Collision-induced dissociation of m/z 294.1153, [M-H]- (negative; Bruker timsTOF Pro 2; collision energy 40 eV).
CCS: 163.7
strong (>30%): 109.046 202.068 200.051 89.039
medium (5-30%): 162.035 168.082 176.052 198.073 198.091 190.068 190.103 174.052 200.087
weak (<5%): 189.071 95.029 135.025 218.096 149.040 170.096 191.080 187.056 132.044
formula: C15H18FNO4
rdbe: 7
groups: carboxylic acid, amide, methoxy, benzene ring, pyrrolidine, aryl fluoride
smiles: C(=O)(O)C1(COC)CCCN1C(=O)c1cccc(F)c1C
